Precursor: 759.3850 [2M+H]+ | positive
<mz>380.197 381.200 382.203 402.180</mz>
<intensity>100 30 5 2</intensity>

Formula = C22H25N3O3
Fragments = 380.197 C22H26N3O3+
Instrument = Bruker timsTOF Pro 2
Collision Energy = 20 eV
Ccs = 270.1
